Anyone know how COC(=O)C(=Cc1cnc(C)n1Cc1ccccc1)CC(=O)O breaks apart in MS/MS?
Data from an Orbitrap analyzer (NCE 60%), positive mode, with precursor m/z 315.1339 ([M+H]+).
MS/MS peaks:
m/z;相対強度;帰属
65.0382;0.03;
91.0538;1.00;C7H7+
106.0284;0.05;
138.0547;0.03;
179.0814;0.06;C9H11N2O2+
